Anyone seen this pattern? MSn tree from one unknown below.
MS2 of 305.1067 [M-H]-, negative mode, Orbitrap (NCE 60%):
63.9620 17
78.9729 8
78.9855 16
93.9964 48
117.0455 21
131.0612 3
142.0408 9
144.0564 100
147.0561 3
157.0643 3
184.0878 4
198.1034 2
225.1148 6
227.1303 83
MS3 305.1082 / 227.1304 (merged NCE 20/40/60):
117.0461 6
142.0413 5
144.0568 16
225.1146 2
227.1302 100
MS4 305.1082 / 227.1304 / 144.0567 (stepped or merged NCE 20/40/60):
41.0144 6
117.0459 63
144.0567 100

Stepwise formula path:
C14H17N4O2S-, minus CH2O2S gives C13H15N4-, minus C5H9N gives C8H6N3-
Formula: C14H18N4O2S
Smiles: CS(=O)(=O)N1CCC(CNc2ncnc3ccccc23)C1
